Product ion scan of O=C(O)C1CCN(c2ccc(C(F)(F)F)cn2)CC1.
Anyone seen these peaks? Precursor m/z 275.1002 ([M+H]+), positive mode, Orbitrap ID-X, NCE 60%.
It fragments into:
<msms>
  <ion mz="55.054" intensity="8" ann="C4H7+"/>
  <ion mz="67.054" intensity="6" ann="C5H7+"/>
  <ion mz="95.049" intensity="2" ann="C6H7O+"/>
  <ion mz="163.048" intensity="4" ann="C6H6F3N2+"/>
  <ion mz="164.032" intensity="9"/>
  <ion mz="175.048" intensity="100" ann="C7H6F3N2+"/>
  <ion mz="201.063" intensity="30" ann="C9H8F3N2+"/>
  <ion mz="213.064" intensity="3" ann="C10H8F3N2+"/>
  <ion mz="227.079" intensity="7" ann="C11H10F3N2+"/>
  <ion mz="229.095" intensity="12" ann="C11H12F3N2+"/>
  <ion mz="239.079" intensity="4" ann="C12H10F3N2+"/>
</msms>
